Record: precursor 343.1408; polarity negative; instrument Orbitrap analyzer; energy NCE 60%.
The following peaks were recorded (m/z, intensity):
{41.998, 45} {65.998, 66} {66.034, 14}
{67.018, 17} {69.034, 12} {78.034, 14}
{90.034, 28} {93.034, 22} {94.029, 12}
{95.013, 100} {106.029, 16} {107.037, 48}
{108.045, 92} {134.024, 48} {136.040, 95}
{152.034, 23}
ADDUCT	[M-H]-
NEUTRAL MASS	344.1485
PRECURSOR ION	C17H19N4O4-
FRAGMENTS	107.037 C4H3N4-, 93.034 C6H5O-, 65.998 C3NO-, 41.998 CNO-
DIAGNOSTIC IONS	41.998 = cyanate
FORMULA	C17H20N4O4
RDBE	10
GROUPS	urea, benzene ring
SMILES	Cc1noc(C2(NC(=O)Nc3ccc4c(c3)OCO4)CCCCC2)n1
